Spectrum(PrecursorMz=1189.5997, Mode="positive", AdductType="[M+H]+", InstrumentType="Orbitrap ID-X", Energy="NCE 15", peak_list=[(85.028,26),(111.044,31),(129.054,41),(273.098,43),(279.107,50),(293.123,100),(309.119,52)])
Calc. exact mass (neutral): 1188.5928. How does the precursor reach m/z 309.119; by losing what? C46H72O16. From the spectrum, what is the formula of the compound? C58H92O25. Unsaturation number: 13. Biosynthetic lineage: Terpenoids / Triterpenoids. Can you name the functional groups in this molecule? ester; alcohol; glycoside. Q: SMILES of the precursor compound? C=C1CCC2(C(=O)OC3OC(COC4OC(CO)C(OC5OC(C)C(O)C(O)C5O)C(O)C4O)C(O)C(O)C3O)CCC3(C)C(=CCC4C5(C)CCC(OC6OCC(O)C(O)C6OC6OC(C)C(O)C(O)C6O)C(C)(C)C5CCC43C)C2C1. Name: ciwujianoside B.
